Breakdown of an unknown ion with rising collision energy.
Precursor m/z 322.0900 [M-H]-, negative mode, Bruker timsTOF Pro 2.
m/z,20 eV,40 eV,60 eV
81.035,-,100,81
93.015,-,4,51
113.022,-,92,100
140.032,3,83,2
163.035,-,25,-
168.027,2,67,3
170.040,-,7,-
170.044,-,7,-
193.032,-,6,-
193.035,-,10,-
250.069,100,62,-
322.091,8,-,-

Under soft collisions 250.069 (C13H10F2NO2-) leads; under hard collisions 113.022 (C6H3F2-) leads.
Formula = C16H15F2NO4
Smiles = Cc1cc(C(=O)N(CCC(=O)O)Cc2ccc(F)c(F)c2)co1
